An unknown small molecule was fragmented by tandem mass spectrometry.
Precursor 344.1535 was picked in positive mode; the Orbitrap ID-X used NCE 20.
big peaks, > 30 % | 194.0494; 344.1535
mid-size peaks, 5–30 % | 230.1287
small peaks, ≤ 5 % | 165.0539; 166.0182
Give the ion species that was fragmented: [M+H]+
What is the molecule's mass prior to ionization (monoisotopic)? 343.1467
Which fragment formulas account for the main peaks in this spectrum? 194.0494 C7H8N5S+, 166.0182 C5H4N5S+
Can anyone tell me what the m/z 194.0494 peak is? C7H8N5S+
What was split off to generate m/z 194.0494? C10H14O
Write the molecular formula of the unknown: C17H21N5OS
Number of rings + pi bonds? 10
Which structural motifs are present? thioether, benzene ring, imidazole, pyrimidine
Proposed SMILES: Cc1ccc(C(C)C)c(OCCSc2nc3ncnc(N)c3[nH]2)c1
Substance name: 8-({2-[5-methyl-2-(propan-2-yl)phenoxy]ethyl}sulfanyl)-9H-purin-6-amine
